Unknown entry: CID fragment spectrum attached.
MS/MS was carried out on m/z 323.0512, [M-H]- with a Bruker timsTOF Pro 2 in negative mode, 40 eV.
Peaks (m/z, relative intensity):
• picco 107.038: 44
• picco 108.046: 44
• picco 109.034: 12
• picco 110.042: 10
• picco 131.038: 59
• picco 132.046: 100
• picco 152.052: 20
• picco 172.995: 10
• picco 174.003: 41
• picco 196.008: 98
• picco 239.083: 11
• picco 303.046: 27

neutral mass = 324.0580
precursor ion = C14H12FN2O4S-
fragments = 132.046 C8H6NO-; 108.046 C6H6NO-; 107.038 C6H5NO-
formula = C14H13FN2O4S
rdbe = 9
groups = amide, phenol, aniline nitrogen, sulfonamide, benzene ring, aryl fluoride
smiles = C(C)(=O)Nc1cc(S(=O)(=O)Nc2cccc(O)c2)ccc1F
